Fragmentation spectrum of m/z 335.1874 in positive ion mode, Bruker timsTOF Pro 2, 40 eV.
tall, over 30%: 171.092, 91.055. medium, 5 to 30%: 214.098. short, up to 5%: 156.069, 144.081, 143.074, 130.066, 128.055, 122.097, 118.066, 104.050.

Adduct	[M+H]+
Neutral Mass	334.1794
Precursor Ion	C20H23N4O+
Fragments	214.098 C12H12N3O+, 171.092 C11H11N2+, 91.055 C7H7+
Formula	C20H22N4O
Groups	urea; benzene ring; pyrazole
Smiles	CN(Cc1ccccc1)C(=O)NCCc1ccn(-c2ccccc2)n1
Name	1-benzyl-1-methyl-3-[2-(1-phenyl-1H-pyrazol-3-yl)ethyl]urea
